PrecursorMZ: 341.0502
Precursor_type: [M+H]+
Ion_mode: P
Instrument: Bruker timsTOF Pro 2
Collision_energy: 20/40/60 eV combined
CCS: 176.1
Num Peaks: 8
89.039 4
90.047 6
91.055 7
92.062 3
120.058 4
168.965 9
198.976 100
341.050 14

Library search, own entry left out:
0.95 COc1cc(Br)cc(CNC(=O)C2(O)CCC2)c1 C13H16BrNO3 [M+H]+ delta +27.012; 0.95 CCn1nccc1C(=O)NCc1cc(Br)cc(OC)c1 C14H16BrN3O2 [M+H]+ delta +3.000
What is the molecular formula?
C14H17BrN2O3
Structure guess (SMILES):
COc1cc(Br)cc(CNC(=O)C2(C)CCNC2=O)c1
